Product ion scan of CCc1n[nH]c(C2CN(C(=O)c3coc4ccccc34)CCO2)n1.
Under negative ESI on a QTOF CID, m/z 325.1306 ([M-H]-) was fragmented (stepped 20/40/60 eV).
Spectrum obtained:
95.049; 2
110.072; 4 <C5H8N3->
117.034; 41 <C8H5O->
133.029; 2
138.067; 6 <C6H8N3O->
161.024; 11
163.098; 3 <C8H11N4->
238.099; 3
254.094; 3
295.121; 5 <C16H15N4O2->
325.132; 100 <C17H17N4O3->
